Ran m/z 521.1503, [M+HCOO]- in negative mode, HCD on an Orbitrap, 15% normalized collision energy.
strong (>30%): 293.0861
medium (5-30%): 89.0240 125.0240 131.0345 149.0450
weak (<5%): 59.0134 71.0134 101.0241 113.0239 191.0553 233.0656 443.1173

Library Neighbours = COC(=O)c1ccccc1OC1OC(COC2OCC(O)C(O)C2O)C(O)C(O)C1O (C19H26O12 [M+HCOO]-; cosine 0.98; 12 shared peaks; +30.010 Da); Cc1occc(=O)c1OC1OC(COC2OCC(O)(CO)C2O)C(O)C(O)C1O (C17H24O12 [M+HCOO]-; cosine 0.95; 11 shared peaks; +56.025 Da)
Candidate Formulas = C24H26ClFN2O5 (+1.4 ppm), C20H28O13 (-1.9 ppm), C15H27F6N2O6P (+2.1 ppm); 180 CHNOPSFCl formulas within 5 ppm
Formula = C20H28O13
Class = Carbohydrates and carbohydrate conjugates
Groups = ester; alcohol; methoxy; glycoside; benzene ring
Smiles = COC(=O)c1ccc(OC)cc1OC1OC(COC2OCC(O)C(O)C2O)C(O)C(O)C1O
Name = Primeverin
